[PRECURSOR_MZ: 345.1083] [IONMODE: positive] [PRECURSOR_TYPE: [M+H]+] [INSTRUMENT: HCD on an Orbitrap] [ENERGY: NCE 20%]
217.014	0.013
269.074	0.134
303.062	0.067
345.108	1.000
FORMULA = C18H20N2OS2
GROUPS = thioether, benzene ring, thiophene, pyrimidine
SMILES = CCCSc1nc2sc(C)c(C)c2c(=O)n1-c1cccc(C)c1
NAME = 5,6-dimethyl-3-(3-methylphenyl)-2-(propylsulfanyl)thieno[2,3-d]pyrimidin-4(3H)-one
